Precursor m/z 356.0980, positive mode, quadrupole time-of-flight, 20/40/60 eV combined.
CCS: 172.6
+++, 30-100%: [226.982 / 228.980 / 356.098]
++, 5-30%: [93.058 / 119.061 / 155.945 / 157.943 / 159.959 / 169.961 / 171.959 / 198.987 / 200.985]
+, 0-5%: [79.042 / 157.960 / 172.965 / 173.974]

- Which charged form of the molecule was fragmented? [M+H]+
- Assign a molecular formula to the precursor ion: C15H23BrN3O2+
- What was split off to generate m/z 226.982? C7H15NO
- Determine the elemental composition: C15H22BrN3O2
- Number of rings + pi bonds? 6
- Propose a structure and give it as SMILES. COC1CCCN(C(=O)c2cc(Br)cnc2N(C)C)CC1
- Compound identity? 5-bromo-3-(4-methoxyazepane-1-carbonyl)-N,N-dimethylpyridin-2-amine
